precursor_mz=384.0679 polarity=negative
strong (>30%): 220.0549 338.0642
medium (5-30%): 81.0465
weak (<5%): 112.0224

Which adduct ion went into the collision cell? [M+HCOO]-. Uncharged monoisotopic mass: 339.0711. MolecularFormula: C14H17N3O3S2. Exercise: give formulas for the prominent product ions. 338.0642 C14H16N3O3S2-, 220.0549 C10H10N3OS-, 81.0465 C4H5N2-. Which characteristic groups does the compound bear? amide; sulfone; thiophene; pyrazole. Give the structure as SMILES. Cc1c(C(=O)NCc2ccsc2)cnn1C1CCS(=O)(=O)C1. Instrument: Bruker timsTOF Pro 2. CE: 20/40/60 eV combined. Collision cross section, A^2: 190.0.
